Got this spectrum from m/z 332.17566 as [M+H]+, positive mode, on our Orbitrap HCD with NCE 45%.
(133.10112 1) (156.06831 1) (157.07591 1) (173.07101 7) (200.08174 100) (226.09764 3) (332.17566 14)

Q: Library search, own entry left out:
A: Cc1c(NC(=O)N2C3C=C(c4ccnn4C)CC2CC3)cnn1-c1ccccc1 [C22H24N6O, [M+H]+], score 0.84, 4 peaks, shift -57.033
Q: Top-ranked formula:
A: C21H21N3O
Q: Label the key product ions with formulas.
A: 226.09764 C13H12N3O+, 200.08174 C11H10N3O+
Q: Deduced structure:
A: Cc1ccc(C(C)NC(=O)c2ccc(-c3cccnc3)nc2)c(C)c1
